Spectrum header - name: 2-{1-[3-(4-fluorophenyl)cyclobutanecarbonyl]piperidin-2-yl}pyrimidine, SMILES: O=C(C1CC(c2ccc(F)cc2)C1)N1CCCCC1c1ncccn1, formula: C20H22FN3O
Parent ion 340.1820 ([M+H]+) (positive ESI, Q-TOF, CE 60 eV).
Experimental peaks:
164.119 163;
149.077 123 "C10H10F+";
147.061 51 "C10H8F+";
134.053 157 "C9H7F+";
133.046 53 "C9H6F+";
129.070 87 "C10H9+";
128.062 60;
127.055 46;
121.045 30 "C8H6F+";
109.045 1000 "C7H6F+";
84.082 299 "C5H10N+";
83.030 56;
81.045 323
Collision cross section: 185.1
